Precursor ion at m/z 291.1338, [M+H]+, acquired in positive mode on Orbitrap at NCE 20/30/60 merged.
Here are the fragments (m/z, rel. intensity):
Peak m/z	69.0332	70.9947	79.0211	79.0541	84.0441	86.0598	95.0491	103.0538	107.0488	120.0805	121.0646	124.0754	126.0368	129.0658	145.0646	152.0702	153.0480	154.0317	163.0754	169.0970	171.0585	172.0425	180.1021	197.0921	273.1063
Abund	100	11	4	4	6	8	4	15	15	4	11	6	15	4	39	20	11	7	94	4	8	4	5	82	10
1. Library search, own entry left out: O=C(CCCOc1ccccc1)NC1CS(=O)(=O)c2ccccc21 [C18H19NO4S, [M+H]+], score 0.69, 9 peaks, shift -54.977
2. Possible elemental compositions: C15H18N2O4 (-0.5 ppm), C10H19ClN6O2 (+2.5 ppm), C12H19FN2O5 (-4.4 ppm), C8H15FN8O3 (+4.9 ppm); 15 CHNOPSFCl formulas within 5 ppm
3. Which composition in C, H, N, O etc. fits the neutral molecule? C15H18N2O4
4. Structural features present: amide; imide; benzene ring
5. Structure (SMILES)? O=C1CCC(NC(=O)CCCOc2ccccc2)C(=O)N1
